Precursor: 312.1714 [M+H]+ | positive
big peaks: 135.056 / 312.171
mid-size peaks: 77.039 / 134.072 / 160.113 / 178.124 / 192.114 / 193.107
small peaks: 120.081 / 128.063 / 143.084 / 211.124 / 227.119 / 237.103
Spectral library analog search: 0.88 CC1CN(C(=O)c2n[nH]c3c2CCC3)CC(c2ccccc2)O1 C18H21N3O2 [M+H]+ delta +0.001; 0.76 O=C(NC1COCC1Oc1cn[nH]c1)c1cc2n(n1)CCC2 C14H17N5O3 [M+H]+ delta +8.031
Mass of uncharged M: 311.1634
Composition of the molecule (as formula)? C18H21N3O2
What's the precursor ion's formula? C18H22N3O2+
Diagnostic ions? 77.039 = phenyl
What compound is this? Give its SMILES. CC1COC(c2ccccc2)CN1C(=O)c1n[nH]c2c1CCC2
Identity: 4-{1H,4H,5H,6H-cyclopenta[c]pyrazole-3-carbonyl}-5-methyl-2-phenylmorpholine
MS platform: Bruker timsTOF Pro 2
Which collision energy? 20/40/60 eV combined
Collision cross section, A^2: 169.0
